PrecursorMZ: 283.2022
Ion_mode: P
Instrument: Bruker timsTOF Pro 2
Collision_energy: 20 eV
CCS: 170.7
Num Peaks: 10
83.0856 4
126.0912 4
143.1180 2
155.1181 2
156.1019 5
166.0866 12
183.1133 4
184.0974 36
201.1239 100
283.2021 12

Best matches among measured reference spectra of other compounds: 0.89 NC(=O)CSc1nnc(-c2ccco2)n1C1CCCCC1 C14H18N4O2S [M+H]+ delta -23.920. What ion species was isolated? [M+H]+. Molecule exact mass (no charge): 282.1943. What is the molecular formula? C15H26N2O3. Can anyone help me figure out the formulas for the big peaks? 201.1239 C9H17N2O3+; 184.0974 C9H14NO3+; 166.0866 C9H12NO2+. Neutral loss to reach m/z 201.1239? C6H10. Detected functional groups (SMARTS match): amide, piperidine. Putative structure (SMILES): CC1CCC(C(N)=O)CN1C(=O)COC1CCCCC1.
